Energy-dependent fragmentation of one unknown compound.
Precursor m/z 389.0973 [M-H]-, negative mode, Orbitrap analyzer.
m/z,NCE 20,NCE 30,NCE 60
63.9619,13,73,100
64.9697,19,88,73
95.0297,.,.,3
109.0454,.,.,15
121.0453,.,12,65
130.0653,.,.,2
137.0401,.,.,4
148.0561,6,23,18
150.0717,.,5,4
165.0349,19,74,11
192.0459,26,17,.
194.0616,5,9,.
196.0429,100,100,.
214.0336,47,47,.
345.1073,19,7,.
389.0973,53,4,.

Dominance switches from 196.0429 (C9H10NO2S-) to 63.9619 (O2S-) across the collision energy range.
1. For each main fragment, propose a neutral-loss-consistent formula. 345.1073 C18H18FN2O2S-; 196.0429 C9H10NO2S-; 148.0561 C9H7FN-; 121.0453 C8H6F-; 109.0454 C7H6F-; 64.9697 HO2S-; 63.9619 O2S-
2. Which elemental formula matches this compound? C19H19FN2O4S
3. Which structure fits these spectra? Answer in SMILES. O=C(O)c1cc(F)cc2c1CN(S(=O)(=O)N1CCc3ccccc3C1)CC2
